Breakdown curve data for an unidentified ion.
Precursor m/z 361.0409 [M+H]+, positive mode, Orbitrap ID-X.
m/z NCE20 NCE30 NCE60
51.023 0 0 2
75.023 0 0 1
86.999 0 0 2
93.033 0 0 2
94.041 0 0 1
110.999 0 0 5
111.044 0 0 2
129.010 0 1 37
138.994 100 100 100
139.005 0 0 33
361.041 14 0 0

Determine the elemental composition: C17H13ClN2O3S
Inferred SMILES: CSc1nc2cc3c(cc2n1C(=O)c1cccc(Cl)c1)OCCO3
